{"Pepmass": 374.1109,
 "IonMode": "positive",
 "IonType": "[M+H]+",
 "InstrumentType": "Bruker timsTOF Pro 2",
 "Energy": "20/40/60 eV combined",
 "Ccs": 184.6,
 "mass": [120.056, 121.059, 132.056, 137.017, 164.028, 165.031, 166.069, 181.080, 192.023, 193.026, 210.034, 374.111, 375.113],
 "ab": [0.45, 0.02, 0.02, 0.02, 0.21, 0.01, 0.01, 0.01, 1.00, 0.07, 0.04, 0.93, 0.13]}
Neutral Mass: 373.1031
Precursor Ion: C17H20N5OS2+
Fragments: 192.023 C8H6N3OS+, 164.028 C7H6N3S+
Formula: C17H19N5OS2
Rdbe: 11
Groups: amide, piperidine, pyrazole, thiazole
Smiles: Cc1cnc(C2CCN(C(=O)c3csc(-c4cnn(C)c4)n3)CC2)s1
